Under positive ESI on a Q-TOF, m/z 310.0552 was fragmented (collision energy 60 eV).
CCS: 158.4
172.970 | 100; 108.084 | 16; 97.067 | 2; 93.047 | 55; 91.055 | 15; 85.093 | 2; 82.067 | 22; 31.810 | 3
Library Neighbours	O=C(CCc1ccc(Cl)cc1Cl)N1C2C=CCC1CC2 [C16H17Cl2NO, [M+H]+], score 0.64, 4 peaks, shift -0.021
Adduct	[M+H-NH3]+
Neutral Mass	326.0742
Formula	C13H19BrN4O
Fragments	172.970 C5H6BrN2+; 93.047 C5H5N2+; 91.055 C7H7+; 82.067 C5H8N+
Groups	amide; primary amine; pyrazole; aryl bromide
Smiles	Cn1ncc(Br)c1CC(=O)NC1CC(N)C12CCC2
